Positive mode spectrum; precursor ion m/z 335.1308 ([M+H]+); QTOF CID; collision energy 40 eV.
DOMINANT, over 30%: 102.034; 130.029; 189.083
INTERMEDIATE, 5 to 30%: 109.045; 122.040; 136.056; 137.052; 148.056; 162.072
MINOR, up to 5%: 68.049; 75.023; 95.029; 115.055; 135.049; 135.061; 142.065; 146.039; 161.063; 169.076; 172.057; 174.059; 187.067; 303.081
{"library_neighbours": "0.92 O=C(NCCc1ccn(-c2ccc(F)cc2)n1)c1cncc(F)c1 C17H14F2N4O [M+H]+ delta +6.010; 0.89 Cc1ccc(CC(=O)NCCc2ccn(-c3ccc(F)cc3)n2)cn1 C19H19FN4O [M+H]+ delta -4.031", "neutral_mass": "334.1230", "candidate_formulas": "C19H15FN4O (+1.6 ppm), C13H25F3O2S2 (-3.8 ppm), C10H18F4N4O4 (-8.7 ppm); 68 CHNOPSFCl formulas within 10 ppm", "formula": "C19H15FN4O", "fragments": "189.083 C11H10FN2+; 130.029 C8H4NO+; 102.034 C7H4N+", "diagnostic_ions": "109.045 = fluorobenzyl", "groups": "amide; nitrile; benzene ring; pyrazole; aryl fluoride", "smiles": "N#Cc1ccc(C(=O)NCCc2ccn(-c3ccc(F)cc3)n2)cc1"}
